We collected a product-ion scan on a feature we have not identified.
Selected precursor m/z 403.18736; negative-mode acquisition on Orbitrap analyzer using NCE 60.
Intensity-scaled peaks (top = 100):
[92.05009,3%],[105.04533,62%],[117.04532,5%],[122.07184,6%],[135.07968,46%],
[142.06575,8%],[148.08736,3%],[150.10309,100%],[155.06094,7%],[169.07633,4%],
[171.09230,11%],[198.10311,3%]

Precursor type [M-H]-; M(neutral) = 403.18736 + 1.0073 = 404.1946 Da.
Mass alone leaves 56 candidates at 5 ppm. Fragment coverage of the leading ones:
C17H24F4N6O -0.3 ppm, 100%
C17H25ClN10 -1.4 ppm, 100%
C20H23F3N6 +2.5 ppm, 100%
C22H24N6O2 -3.6 ppm, 100%
Coverage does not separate C22H24N6O2 from C17H25ClN10; the formula is C22H24N6O2 (-3.6 ppm, RDBE 14).
My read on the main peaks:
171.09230 C11H11N2-, loss of C11H12N4O2
169.07633 C11H9N2-, loss of C11H14N4O2
155.06094 C10H7N2-, loss of C12H16N4O2
150.10309 C8H12N3-, loss of C14H11N3O2
142.06575 C10H8N-, loss of C12H15N5O2
135.07968 C7H9N3-, loss of C15H14N3O2
122.07184 C6H8N3-, loss of C16H15N3O2
117.04532 C7H5N2-, loss of C15H18N4O2
105.04533 C6H5N2-, loss of C16H18N4O2
Structure: Cn1nc2c(c1NC(=O)C(=O)N1CCc3c(cnn3-c3ccccc3)C1)CCCC2 (C22H24N6O2).
